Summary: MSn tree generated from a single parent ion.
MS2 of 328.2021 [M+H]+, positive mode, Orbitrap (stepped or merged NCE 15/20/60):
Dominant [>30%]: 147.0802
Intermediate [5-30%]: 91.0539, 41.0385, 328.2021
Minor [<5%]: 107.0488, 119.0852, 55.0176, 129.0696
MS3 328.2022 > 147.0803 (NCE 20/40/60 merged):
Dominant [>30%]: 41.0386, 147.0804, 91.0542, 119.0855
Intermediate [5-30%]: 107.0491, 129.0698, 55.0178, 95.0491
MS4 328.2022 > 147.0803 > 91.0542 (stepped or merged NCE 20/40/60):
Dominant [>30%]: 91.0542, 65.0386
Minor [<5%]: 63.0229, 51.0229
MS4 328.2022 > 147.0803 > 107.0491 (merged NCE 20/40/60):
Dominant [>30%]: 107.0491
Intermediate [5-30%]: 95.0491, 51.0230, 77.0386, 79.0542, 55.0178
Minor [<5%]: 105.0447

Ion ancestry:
C19H26N3O2+ -(C9H15N3O)-> C10H11O+ -(C3H4O)-> C7H7+
C19H26N3O2+ -(C9H15N3O)-> C10H11O+ -(C3H4)-> C7H7O+
Formula	C19H25N3O2
Smiles	OC1CC(Cn2cccn2)CC1NCc1ccc(OC2CC2)cc1
